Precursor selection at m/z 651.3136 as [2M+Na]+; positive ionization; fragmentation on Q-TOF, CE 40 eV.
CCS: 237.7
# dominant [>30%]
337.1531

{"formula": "C18H22N2O3", "fragments": "337.1531 C18H22N2NaO3+"}
